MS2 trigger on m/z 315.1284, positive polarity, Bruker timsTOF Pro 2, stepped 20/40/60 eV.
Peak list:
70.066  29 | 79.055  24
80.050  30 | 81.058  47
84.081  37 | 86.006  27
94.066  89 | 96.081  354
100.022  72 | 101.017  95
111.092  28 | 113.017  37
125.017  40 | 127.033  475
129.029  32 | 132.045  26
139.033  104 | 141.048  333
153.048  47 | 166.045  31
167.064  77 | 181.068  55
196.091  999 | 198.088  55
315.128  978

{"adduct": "[M+H]+", "neutral_mass": "314.1201", "formula": "C16H18N4OS", "precursor_ion": "C16H19N4OS+", "fragments": "196.091 C9H14N3S+; 127.033 C5H7N2S+; 96.081 C6H10N+", "smiles": "CC1CN(Cc2nc3ccccc3o2)CCN1c1nccs1", "name": "2-{[3-methyl-4-(1,3-thiazol-2-yl)piperazin-1-yl]methyl}-1,3-benzoxazole"}
